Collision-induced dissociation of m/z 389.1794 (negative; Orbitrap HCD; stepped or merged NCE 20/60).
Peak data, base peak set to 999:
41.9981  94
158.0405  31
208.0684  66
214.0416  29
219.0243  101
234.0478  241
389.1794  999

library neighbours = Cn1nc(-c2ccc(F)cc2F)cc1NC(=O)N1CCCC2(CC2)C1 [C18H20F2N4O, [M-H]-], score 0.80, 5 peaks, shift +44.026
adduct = [M-H]-
formula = C20H24F2N4O2
smiles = Cn1nc(-c2ccc(F)cc2F)cc1NC(=O)N1CCCC2(CCOCC2)C1
